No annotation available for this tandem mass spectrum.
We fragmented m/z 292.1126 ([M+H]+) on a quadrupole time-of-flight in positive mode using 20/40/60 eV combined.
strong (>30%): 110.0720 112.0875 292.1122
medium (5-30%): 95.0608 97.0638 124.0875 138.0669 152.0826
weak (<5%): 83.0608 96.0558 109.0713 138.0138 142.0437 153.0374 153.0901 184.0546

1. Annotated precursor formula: C14H18N3O2S+
2. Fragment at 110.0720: C5H8N3+
3. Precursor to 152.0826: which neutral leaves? C7H8OS
4. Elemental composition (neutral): C14H17N3O2S
5. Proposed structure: COc1ccc(SCC(=O)Nc2cc(C)nn2C)cc1
